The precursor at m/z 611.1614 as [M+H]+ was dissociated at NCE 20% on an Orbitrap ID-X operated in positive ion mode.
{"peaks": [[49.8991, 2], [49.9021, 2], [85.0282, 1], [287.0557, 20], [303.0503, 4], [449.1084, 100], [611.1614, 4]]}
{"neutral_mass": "610.1534", "formula": "C27H30O16", "class": "Phenylpropanoids and polyketides > Flavonoids > Flavonoid glycosides", "smiles": "O=c1cc(-c2ccc(OC3OC(CO)C(O)C(O)C3O)c(OC3OC(CO)C(O)C(O)C3O)c2)oc2cc(O)cc(O)c12", "name": "Luteolin 3',4'-di-O-beta-D-glucopyranoside"}
